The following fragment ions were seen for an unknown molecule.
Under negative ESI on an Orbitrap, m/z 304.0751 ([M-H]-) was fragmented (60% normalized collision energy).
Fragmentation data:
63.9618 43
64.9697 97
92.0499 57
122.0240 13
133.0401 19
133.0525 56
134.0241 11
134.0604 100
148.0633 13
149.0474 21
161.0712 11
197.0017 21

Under [M-H]-, neutral M equals 304.0751 + 1.0073 = 305.0824 Da.
24 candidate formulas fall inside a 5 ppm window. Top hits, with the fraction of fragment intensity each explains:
C8H16N7O2PS 0.0 ppm, 96%
C11H13F2N3O5 +0.2 ppm, 65%
C14H15N3O3S -3.4 ppm, 100%
Formula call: C14H15N3O3S | -3.4 ppm | RDBE 9
Fragment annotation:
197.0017 C7H5N2O3S-, loss of C7H9N
134.0604 C8H8NO-, loss of C6H6N2O2S
133.0525 C8H7NO-, loss of C6H7N2O2S
92.0499 C6H6N-, loss of C8H8N2O3S
64.9697 HO2S-, loss of C14H13N3O
63.9618 O2S-, loss of C14H14N3O
Give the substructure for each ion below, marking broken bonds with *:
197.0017 *NS(=O)(=O)c1ccc(NC(*)=O)cc1
134.0604 *c1ccc(NC(C)=O)cc1
133.0525 *c1ccc(NC(C)=O)cc1
92.0499 *Cc1cccnc1
The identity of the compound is CC(=O)Nc1ccc(S(=O)(=O)NCc2cccnc2)cc1, formula C14H15N3O3S.
